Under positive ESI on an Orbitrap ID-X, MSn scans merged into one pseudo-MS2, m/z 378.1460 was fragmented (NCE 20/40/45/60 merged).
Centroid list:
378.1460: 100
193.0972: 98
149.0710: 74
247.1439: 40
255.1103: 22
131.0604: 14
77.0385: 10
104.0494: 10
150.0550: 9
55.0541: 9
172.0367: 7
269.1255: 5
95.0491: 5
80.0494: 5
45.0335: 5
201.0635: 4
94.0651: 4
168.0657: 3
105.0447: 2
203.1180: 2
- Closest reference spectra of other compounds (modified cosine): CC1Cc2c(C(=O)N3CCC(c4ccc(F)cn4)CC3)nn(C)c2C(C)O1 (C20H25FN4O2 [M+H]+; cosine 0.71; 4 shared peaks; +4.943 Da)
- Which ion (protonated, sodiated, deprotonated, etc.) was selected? [M+Na]+
- Neutral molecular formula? C16H25N3O4S
- Substructures: amide; sulfonamide; pyridine
- Structure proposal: Cc1cc(C)n(CC2CC2)c(=O)c1C(=O)NCCS(=O)(=O)N(C)C
